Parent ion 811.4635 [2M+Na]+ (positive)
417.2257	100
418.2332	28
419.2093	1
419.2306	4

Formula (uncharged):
C23H30N4O2
Which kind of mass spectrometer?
Bruker timsTOF Pro 2
CE:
20 eV
CCS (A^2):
282.1
